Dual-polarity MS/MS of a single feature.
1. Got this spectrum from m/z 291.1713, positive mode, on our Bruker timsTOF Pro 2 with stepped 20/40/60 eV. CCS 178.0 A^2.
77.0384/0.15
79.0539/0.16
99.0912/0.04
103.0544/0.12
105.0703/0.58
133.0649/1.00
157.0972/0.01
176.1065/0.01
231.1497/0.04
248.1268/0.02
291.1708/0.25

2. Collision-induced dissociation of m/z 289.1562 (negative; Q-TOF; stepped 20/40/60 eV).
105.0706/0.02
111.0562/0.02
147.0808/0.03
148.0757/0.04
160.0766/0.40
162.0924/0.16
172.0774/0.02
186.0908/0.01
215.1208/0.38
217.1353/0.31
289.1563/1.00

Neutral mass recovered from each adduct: 290.1640 from 291.1713 as [M+H]+, 290.1635 from 289.1562 as [M-H]-.
- Which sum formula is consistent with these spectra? C16H22N2O3
- What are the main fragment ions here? from the [M-H]- precursor, 217.1353 C13H17N2O-; 215.1208 C13H15N2O-; 162.0924 C10H12NO-; 160.0766 C10H10NO-; 148.0757 C9H10NO-
- Can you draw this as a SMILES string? Cc1cc(C)cc(C(=O)N2CCN(CCC(=O)O)CC2)c1
